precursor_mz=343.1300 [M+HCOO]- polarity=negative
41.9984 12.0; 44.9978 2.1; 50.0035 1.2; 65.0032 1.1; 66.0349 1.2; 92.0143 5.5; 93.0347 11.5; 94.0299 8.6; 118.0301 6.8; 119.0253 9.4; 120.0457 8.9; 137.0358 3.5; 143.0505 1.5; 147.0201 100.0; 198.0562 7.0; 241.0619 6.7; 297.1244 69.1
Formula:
C17H18N2O3
Annotate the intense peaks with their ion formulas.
297.1244 C17H17N2O3-, 147.0201 C7H3N2O2-, 120.0457 C7H6NO-, 119.0253 C6H3N2O-, 118.0301 C7H4NO-, 94.0299 C5H4NO-, 93.0347 C6H5O-, 41.9984 CNO-
Annotated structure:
CC1(C)CC(NC(=O)c2cc[nH]c(=O)c2)c2ccccc2O1
Which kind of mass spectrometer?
Orbitrap ID-X, MSn scans merged into one pseudo-MS2
Collision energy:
NCE 15/20/40/60 merged
